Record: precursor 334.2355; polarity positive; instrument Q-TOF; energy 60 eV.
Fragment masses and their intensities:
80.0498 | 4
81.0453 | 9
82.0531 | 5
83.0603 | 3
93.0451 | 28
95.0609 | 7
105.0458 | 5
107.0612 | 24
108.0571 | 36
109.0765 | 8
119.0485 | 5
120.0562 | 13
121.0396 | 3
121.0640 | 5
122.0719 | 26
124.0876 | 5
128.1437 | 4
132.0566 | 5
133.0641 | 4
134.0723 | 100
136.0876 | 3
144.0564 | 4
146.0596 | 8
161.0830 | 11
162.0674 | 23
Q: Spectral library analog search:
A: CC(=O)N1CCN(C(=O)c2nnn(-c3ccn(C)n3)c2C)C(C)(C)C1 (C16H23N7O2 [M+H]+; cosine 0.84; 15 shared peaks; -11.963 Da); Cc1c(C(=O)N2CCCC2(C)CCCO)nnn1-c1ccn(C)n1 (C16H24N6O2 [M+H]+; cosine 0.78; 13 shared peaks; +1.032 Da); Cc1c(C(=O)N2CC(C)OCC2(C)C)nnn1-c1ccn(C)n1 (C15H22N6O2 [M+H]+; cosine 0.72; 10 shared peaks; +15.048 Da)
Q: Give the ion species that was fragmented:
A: [M+H]+
Q: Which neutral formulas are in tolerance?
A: C18H30F3NO (+0.8 ppm), C16H27N7O (+1.5 ppm), C11H27F4N7 (+5.5 ppm), C18H33F2NS (-5.9 ppm), C20H31NO3 (-6.5 ppm); 15 CHNOPSFCl formulas within 10 ppm
Q: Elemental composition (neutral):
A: C16H27N7O
Q: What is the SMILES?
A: Cc1c(C(=O)NC(CC(C)C)CN(C)C)nnn1-c1ccn(C)n1
